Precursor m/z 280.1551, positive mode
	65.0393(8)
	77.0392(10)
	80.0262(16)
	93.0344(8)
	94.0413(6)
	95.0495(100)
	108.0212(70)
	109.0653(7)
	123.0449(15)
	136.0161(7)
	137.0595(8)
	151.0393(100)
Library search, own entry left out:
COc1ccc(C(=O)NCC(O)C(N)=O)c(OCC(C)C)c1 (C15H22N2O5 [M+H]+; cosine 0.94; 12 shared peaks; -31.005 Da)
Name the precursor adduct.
[M+H]+
Mass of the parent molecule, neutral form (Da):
279.1471
Which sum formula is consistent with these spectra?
C15H21NO4
Substructure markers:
77.0392 = phenyl
SMILES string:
C1(C)COC(C)(C)CN1C(=O)c1ccc(OC)cc1O
Which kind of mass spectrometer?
Bruker timsTOF Pro 2
Energy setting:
60 eV
CCS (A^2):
163.4
